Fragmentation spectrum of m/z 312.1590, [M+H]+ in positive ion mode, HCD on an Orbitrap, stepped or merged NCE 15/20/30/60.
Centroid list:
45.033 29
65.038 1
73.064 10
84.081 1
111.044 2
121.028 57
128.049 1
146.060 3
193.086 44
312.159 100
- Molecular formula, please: C19H21NO3
- SMILES: CCOCCOc1ccc(C(=O)N2CCc3ccccc32)cc1
